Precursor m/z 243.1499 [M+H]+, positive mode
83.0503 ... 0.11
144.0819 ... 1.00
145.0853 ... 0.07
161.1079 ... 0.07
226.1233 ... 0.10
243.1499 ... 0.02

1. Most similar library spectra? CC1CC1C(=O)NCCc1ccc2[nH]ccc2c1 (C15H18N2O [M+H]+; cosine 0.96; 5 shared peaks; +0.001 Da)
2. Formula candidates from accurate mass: C15H18N2O (+2.9 ppm), C14H23ClO (-4.6 ppm), C9H20F2N2O3 (-6.5 ppm), C10H18F4N2 (+8.3 ppm); 8 CHNOPSFCl formulas within 10 ppm
3. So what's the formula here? C15H18N2O
4. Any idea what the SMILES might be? CC1CC1C(=O)NCCc1c[nH]c2ccccc12
5. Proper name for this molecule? N-[2-(1H-indol-3-yl)ethyl]-2-methylcyclopropane-1-carboxamide
6. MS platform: Bruker timsTOF Pro 2
7. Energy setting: 20 eV
8. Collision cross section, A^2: 154.5
